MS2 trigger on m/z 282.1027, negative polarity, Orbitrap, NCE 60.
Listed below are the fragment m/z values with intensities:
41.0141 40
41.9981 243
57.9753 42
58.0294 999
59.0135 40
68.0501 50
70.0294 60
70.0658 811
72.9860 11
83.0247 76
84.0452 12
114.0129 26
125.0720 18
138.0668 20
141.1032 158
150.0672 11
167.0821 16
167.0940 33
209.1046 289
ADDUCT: [M-H]-
FORMULA: C11H17N5O2S
GROUPS: amide; urea
SMILES: CC(=O)N1CCCN(C(=O)Nc2nnc(C)s2)CC1
